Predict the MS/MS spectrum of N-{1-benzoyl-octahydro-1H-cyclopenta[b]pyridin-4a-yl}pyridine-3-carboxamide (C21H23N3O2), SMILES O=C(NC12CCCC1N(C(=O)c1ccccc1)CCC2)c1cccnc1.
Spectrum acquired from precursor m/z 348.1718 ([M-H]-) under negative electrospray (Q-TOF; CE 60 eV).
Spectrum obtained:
  226.124 (42) <C15H16NO->
  185.073 (39) <C11H9N2O->
  121.040 (119) <C6H5N2O->
  120.045 (227) <C7H6NO->
  109.066 (44) <C7H9O->
  106.030 (29) <C6H4NO->
  103.030 (49) <C6H3N2->
  78.035 (1000) <C5H4N->
  77.041 (36) <C6H5->
Collision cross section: 183.8
